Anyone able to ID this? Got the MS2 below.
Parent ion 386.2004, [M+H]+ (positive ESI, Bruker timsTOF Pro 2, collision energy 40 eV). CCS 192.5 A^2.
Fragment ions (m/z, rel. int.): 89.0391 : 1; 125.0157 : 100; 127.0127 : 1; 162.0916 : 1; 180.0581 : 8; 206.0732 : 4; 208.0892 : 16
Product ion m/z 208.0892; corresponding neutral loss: C10H14N2O
Substructure-indicative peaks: 125.0157 = chlorobenzyl
Formula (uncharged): C22H28ClN3O
Deduced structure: Clc1ccc(CN2CCC(NC3CCCOC3c3ccncc3)CC2)cc1
